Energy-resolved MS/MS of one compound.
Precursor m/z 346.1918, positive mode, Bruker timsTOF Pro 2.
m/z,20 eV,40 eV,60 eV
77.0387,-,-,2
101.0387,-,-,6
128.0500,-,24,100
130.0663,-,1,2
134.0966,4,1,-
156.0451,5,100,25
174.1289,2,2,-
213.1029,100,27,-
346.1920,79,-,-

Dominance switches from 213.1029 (C13H13N2O+) to 128.0500 (C9H6N+) across the collision energy range.
Ion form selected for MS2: [M+H]+
Empirical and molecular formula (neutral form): C22H23N3O
Can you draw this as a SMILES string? CC(CNC(=O)c1cccc2ncccc12)N1CCc2ccccc2C1
